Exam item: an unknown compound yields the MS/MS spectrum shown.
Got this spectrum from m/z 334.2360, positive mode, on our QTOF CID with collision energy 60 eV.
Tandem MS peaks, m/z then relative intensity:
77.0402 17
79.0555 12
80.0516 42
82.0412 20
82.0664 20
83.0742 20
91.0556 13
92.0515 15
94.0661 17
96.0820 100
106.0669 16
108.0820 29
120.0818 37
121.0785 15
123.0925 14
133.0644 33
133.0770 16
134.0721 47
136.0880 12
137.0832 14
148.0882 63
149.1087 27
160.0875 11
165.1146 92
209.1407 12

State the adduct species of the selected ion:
[M+H]+
Empirical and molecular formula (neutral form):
C16H27N7O
Annotated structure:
COCc1n[nH]c(C2CCCCN2Cc2ncnn2C(C)(C)C)n1
